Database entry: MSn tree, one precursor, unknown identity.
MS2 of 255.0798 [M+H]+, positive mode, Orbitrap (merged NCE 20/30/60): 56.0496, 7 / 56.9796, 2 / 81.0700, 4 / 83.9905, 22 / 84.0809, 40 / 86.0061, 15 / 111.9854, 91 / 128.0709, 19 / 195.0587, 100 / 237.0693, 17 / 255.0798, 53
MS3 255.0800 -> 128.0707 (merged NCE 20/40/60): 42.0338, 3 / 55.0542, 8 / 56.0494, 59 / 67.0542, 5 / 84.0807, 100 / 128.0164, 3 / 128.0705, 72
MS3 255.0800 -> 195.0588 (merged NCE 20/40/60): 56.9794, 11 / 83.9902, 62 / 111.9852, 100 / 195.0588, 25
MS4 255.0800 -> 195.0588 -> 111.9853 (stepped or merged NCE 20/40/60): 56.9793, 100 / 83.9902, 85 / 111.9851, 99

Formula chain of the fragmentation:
C11H15N2O3S+ -(C5H5NOS)-> C6H10NO2+
C11H15N2O3S+ -(C2H4O2)-> C9H11N2OS+ -(C5H9N)-> C4H2NOS+
Formula: C11H14N2O3S
Smiles: O=C(O)CC1CCCCN1C(=O)c1cncs1
